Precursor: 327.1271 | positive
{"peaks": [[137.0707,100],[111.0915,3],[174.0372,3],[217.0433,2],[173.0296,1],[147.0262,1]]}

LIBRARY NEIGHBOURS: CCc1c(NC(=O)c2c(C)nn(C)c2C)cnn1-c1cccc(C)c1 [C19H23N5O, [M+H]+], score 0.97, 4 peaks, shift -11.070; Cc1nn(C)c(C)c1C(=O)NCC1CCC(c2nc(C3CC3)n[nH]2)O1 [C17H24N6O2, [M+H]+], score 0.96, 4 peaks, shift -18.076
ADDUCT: [M+H]+
NEUTRAL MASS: 326.1201
CANDIDATE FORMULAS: C17H18N4OS (-0.9 ppm), C12H18F4N4S (+3.0 ppm), C19H19ClN2O (+3.8 ppm), C14H24F2O2S2 (+3.8 ppm); 26 CHNOPSFCl formulas within 5 ppm
FORMULA: C17H18N4OS
FRAGMENTS: 137.0707 C7H9N2O+; 111.0915 C6H11N2+
SMILES: Cc1nn(C)c(C)c1C(=O)NCc1cncc(-c2cccs2)c1
INSTRUMENT: Orbitrap ID-X
COLLISION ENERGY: 60% (normalized)
